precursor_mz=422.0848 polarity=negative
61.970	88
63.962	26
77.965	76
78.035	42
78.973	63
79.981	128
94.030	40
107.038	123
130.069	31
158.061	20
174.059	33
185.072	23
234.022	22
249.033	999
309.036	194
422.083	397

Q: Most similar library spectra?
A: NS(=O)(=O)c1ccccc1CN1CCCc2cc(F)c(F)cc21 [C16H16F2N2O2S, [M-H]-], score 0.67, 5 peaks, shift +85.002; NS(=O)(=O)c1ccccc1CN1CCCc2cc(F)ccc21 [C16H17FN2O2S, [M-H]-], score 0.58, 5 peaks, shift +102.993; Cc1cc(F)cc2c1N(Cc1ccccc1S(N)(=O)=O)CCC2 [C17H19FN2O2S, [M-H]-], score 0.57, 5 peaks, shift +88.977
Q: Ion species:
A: [M-H]-
Q: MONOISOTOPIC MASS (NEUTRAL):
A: 423.0923
Q: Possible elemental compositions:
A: C18H21N3O5S2 (-0.4 ppm), C21H17F4NO2S (+1.1 ppm), C14H25F3NO4PS2 (+1.4 ppm), C13H24F2NO8PS (-1.8 ppm), C9H20F6N5O3PS (-1.9 ppm); 114 CHNOPSFCl formulas within 5 ppm
Q: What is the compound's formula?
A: C18H21N3O5S2
Q: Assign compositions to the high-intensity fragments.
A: 309.036 C13H13N2O3S2-; 249.033 C11H9N2O3S-; 94.030 C5H4NO-; 79.981 H2NO2S-; 78.973 HNO2S-; 78.035 C5H4N-; 77.965 NO2S-; 61.970 NOS-
Q: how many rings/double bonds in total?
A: 10
Q: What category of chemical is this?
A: Organooxygen compounds / Ethers
Q: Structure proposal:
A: CC1(C)SCCN(S(=O)(=O)c2ccc(Oc3ccncc3)cc2)C1C(=O)NO
Q: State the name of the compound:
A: Prinomastat
Q: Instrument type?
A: Orbitrap ID-X, MSn scans merged into one pseudo-MS2
Q: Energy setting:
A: merged NCE 20/30/40/60
